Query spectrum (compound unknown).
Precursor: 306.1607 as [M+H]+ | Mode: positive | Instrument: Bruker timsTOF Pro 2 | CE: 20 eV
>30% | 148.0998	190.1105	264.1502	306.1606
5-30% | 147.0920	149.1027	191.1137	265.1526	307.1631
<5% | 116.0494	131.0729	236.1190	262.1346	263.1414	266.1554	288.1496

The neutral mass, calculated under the [M+H]+ assumption, is 306.1607 - 1.0073 = 305.1534 Da.
10 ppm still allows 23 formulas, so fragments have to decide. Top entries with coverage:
C19H19N3O +2.0 ppm, 81%
C9H17F2N9O +3.3 ppm, 81%
C14H19F4N3 +6.3 ppm, 53%
C12H16FN9 +7.1 ppm, 54%
Parsimony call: C19H19N3O (+2.0 ppm, RDBE 12) beats C9H17F2N9O, which covers the fragments equally but needs more heteroatom kinds.
Diagnostic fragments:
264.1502 C17H18N3+, loss of ketene (C2H2O)
262.1346 C17H16N3+, loss of C2H4O
190.1105 C11H14N2O+, loss of C8H6N
148.0998 C9H12N2+, loss of C10H8NO
147.0920 C9H11N2+, loss of C10H9NO
For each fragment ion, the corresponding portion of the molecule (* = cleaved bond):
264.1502 *N1CCCN(Cc2cccc(C#N)c2)c2ccccc21
262.1346 *N1CCCN(Cc2cccc(C#N)c2)c2ccccc21
190.1105 *N1CCCN(C(C)=O)c2ccccc21
148.0998 *N1CCCN(*)c2ccccc21
The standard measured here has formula C19H19N3O and structure c1cc(C#N)cc(CN2CCCN(C(C)=O)c3ccccc32)c1.
